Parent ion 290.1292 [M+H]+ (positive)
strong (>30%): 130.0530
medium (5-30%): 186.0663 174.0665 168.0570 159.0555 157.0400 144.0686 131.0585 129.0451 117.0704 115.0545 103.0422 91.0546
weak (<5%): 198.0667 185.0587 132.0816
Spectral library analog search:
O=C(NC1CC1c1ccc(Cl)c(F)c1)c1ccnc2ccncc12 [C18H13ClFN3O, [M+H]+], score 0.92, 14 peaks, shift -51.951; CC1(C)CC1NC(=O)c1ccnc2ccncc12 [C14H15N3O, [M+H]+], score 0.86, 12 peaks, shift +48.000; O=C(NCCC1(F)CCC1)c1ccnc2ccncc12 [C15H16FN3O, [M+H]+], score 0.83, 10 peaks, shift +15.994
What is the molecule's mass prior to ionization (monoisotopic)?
289.1215
Q: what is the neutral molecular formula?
C18H15N3O
Assigned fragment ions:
186.0663 C10H8N3O+, 168.0570 C10H6N3+, 159.0555 C9H7N2O+, 157.0400 C9H5N2O+, 130.0530 C8H6N2+, 129.0451 C8H5N2+, 117.0704 C9H9+, 115.0545 C9H7+
Key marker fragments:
91.0546 = benzyl/tropylium
Inferred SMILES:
O=C(NC1CC1c1ccccc1)c1ccnc2ccncc12
MS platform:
Bruker timsTOF Pro 2
Which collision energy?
40 eV
CCS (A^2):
176.7
